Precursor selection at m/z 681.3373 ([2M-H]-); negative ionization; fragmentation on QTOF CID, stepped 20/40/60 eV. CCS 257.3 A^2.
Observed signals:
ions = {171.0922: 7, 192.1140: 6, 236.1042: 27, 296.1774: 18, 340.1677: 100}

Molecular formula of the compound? C19H23N3O3. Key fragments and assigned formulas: 340.1677 C19H22N3O3-; 296.1774 C18H22N3O-; 236.1042 C11H14N3O3-; 192.1140 C10H14N3O-; 171.0922 C11H11N2-. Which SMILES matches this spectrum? CC1CCC(C(=O)O)CN1C(=O)c1ccn(CCc2ccccc2)n1.
